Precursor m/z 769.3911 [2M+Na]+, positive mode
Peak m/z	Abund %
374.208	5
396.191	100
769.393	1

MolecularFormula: C20H27N3O4
MS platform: Bruker timsTOF Pro 2
Energy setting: 20 eV
CCS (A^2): 264.5
